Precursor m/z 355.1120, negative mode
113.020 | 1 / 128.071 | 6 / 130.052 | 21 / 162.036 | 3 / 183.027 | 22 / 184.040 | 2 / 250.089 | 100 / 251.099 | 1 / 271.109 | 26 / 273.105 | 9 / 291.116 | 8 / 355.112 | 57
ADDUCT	[M-H]-
FORMULA	C16H18F2N2O5
FRAGMENTS	273.105 C15H14FN2O2-; 271.109 C15H15N2O3-; 130.052 C5H8NO3-
GROUPS	carboxylic acid; amide; benzene ring; morpholine; aryl fluoride
SMILES	CC(=O)NC(CC(=O)N1CCOCC1C(=O)O)c1c(F)cccc1F
INSTRUMENT	Bruker timsTOF Pro 2
COLLISION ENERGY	20 eV
CCS	179.4
